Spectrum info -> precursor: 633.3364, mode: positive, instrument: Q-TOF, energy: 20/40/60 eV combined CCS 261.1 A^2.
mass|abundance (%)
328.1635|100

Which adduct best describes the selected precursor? [2M+Na]+. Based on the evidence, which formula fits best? C16H23N3O3. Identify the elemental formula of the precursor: C32H46N6NaO6+.
